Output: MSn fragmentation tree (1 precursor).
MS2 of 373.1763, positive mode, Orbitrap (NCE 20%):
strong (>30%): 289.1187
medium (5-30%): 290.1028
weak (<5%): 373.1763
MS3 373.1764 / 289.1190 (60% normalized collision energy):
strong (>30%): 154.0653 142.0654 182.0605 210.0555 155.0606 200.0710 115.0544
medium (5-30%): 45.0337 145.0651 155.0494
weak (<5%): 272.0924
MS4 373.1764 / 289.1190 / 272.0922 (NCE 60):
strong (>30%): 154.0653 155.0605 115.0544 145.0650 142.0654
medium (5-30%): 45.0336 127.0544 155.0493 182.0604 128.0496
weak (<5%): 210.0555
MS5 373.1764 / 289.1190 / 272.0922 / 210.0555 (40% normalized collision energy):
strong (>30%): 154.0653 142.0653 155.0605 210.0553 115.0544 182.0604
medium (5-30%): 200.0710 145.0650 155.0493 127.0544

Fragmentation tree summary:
C20H25N2O5+, minus C5H8O gives C15H17N2O4+, minus H3N gives C15H14NO4+, minus C2H6O2 gives C13H8NO2+
What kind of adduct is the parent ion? [M+H]+
Top-ranked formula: C20H24N2O5
Predicted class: Pyridinecarboxylic acids and derivatives
Deduced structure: c1(C(O)c2cc(=O)c(C(=O)O)cn2CCNC(=O)CC(C)C)ccccc1
